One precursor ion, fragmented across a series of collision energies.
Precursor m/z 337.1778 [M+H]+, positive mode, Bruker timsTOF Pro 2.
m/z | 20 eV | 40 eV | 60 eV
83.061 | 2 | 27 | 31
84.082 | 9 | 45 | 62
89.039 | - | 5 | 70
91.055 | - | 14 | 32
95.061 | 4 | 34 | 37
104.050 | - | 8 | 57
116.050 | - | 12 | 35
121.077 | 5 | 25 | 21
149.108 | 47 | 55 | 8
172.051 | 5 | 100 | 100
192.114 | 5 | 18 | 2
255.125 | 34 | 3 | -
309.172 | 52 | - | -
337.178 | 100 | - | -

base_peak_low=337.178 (C18H21N6O+); base_peak_high=172.051 (C9H6N3O+)
Chemical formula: C18H20N6O. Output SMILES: Cn1nccc1C1CCCCN1C(=O)c1nn[nH]c1-c1ccccc1. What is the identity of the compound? 2-(1-methyl-1H-pyrazol-5-yl)-1-(5-phenyl-1H-1,2,3-triazole-4-carbonyl)piperidine.
